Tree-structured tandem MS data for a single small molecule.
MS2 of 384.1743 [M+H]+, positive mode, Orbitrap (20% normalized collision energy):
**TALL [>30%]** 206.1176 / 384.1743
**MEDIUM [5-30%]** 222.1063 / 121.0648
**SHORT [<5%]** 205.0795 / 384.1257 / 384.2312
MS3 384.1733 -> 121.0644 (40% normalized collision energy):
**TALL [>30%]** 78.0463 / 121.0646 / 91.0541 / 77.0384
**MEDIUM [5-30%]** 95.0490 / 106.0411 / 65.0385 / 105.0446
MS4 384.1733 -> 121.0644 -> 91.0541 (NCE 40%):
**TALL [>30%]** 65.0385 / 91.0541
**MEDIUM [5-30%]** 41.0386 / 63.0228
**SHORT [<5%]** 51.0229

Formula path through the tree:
C21H26N3O2S+ -(C13H17N3OS)-> C8H9O+ -(CH2O)-> C7H7+
What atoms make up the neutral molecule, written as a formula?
C21H25N3O2S
Annotation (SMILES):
COc1ccc(CCC(=O)NCCn2nc(C)c(-c3cccs3)c2C)cc1
